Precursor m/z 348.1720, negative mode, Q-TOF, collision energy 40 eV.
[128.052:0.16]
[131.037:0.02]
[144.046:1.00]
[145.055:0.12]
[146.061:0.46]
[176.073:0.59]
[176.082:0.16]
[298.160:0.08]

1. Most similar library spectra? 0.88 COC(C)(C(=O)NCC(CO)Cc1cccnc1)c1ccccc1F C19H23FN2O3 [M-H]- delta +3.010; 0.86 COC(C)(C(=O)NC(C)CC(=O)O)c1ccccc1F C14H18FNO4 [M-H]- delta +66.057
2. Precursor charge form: [M-H]-
3. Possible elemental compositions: C15H28ClF4NO (-0.8 ppm), C14H23N9S (-1.2 ppm), C18H24FN3O3 (-2.6 ppm), C9H26F2N7O3P (-2.9 ppm), C11H24FN9OS (-4.5 ppm); 39 CHNOPSFCl formulas within 10 ppm
4. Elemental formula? C18H24FN3O3
5. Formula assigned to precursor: C18H23FN3O3-
6. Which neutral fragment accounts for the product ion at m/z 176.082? C9H13FO2
7. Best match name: 2-(2-fluorophenyl)-N-{3-hydroxy-2-[(1-methyl-1H-pyrazol-4-yl)methyl]propyl}-2-methoxypropanamide
8. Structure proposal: COC(C)(C(=O)NCC(CO)Cc1cnn(C)c1)c1ccccc1F
